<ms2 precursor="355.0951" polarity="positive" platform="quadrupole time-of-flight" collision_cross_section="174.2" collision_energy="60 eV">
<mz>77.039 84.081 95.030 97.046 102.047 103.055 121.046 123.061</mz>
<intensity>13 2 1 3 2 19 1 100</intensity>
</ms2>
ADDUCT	[M+H]+
FORMULA	C16H19FN2O2S2
GROUPS	sulfonamide; benzene ring; piperidine; thiazole; aryl fluoride
SMILES	Cc1ccc(CS(=O)(=O)N2CCCCC2c2nccs2)cc1F
